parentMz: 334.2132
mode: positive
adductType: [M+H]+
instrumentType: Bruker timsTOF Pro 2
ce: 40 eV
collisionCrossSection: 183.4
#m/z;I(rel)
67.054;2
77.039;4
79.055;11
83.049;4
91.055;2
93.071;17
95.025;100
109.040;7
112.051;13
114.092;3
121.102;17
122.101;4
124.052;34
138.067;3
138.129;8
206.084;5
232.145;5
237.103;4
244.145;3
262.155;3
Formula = C18H27N3O3
Groups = amide, alcohol, piperidine, pyrazole
Smiles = O=C(c1ccnn1C1CCOCC1)N1CCC(O)(C2CCC2)CC1
Name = 4-cyclobutyl-1-[1-(oxan-4-yl)-1H-pyrazole-5-carbonyl]piperidin-4-ol
